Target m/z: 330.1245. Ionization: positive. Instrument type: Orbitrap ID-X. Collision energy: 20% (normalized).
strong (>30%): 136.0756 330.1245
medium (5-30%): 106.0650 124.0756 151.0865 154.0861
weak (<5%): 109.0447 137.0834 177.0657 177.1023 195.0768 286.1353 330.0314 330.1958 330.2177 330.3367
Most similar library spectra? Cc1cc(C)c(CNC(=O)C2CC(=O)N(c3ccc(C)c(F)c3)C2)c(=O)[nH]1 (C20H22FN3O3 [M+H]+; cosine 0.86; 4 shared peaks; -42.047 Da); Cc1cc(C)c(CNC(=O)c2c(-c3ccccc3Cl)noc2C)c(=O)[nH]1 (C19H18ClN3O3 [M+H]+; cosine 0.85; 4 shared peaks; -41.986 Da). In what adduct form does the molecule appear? [M+H]+. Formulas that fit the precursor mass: C14H20ClF4NO (+0.8 ppm), C17H16FN3O3 (-1.1 ppm), C12H25ClFN3S2 (+3.0 ppm), C19H20ClNO2 (-3.1 ppm); 29 CHNOPSFCl formulas within 5 ppm. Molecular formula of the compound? C17H16FN3O3. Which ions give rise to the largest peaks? 136.0756 C8H10NO+, 124.0756 C7H10NO+, 109.0447 C7H6F+, 106.0650 C7H8N+. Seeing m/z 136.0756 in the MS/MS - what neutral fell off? C9H7FN2O2. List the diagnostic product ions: 109.0447 = fluorobenzyl. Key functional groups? methoxy; benzene ring; pyridine; aryl fluoride. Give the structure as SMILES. COc1ccc(C)nc1Cn1c(Cc2ccc(F)cc2)noc1=O.
